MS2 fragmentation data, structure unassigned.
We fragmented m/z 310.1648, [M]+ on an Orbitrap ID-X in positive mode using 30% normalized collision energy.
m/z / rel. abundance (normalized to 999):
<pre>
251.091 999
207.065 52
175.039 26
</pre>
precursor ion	C16H24NO5+
fragments	251.091 C13H15O5+, 207.065 C11H11O4+
neutral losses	C3H9N (trimethylamine) to 251.091
formula	C16H24NO5+
class	Hydroxycinnamic acids and derivatives
np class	Shikimates and Phenylpropanoids / Phenylpropanoids (C6-C3)
groups	ester, phenol, methoxy, quaternary ammonium, benzene ring
smiles	COc1cc(C=CC(=O)OCC[N+](C)(C)C)cc(OC)c1O
name	sinapine iodide
